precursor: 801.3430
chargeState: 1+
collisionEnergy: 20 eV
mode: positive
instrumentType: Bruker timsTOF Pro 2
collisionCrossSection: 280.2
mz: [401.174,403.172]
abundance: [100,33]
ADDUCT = [2M+H]+
FORMULA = C21H25ClN4O2
PRECURSOR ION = C42H51Cl2N8O4+
RDBE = 11
